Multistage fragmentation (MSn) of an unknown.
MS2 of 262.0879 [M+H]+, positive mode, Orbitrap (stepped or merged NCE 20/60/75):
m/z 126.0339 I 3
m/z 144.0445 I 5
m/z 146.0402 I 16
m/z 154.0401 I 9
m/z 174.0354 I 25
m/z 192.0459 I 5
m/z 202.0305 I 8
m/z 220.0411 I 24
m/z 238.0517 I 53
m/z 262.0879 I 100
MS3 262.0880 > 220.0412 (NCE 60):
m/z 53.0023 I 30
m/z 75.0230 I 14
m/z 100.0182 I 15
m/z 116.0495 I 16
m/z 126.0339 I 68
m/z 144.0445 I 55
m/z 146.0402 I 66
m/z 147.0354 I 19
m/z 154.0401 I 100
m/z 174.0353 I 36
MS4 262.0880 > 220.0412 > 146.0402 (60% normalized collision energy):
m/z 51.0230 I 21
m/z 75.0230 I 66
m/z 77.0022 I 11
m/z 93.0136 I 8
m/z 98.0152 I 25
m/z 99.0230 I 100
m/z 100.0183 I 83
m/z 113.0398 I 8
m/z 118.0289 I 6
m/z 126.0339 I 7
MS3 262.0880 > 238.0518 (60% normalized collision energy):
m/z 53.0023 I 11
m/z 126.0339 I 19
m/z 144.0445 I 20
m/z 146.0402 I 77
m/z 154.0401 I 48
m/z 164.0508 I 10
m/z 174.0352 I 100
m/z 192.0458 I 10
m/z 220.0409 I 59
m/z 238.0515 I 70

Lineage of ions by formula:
C14H13FNO3+ -(C3H6)-> C11H7FNO3+ -(C2H2O3)-> C9H5FN+
C14H13FNO3+ -(FH5)-> C14H8NO3+
1. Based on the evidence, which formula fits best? C14H12FNO3
2. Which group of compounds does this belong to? Quinolines and derivatives / Quinoline carboxylic acids
3. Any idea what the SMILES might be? CC1CCc2cc(F)cc3c(=O)c(C(=O)O)cn1c23
4. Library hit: flumequine
